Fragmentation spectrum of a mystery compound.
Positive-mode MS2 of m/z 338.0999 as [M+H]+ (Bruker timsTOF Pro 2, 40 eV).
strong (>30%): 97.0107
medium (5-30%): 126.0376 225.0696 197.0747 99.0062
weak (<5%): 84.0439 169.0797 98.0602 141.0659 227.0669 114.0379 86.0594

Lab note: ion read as [M+H]+, so M = 338.0999 - 1.0073 = 337.0926 Da.
Of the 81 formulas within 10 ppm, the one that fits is C15H19N3O2S2 (+2.2 ppm, RDBE 8).
Top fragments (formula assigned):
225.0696 C10H13N2O2S+, loss of C5H7NS
197.0747 C9H13N2OS+, loss of C6H7NOS
126.0376 C6H8NS+, loss of C9H12N2O2S
97.0107 C5H5S+, loss of C10H15N3O2S
84.0439 C4H6NO+, loss of C11H14N2OS2
Bond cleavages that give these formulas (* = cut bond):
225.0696 *C(=O)CN1CCOC(c2nc(C)cs2)C1
197.0747 *CN1CCOC(c2nc(C)cs2)C1
126.0376 *CC(*)c1nc(C)cs1
97.0107 *Cc1cccs1
Best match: C1COC(c2nc(C)cs2)CN1CC(=O)NCc1cccs1 [C15H19N3O2S2]
No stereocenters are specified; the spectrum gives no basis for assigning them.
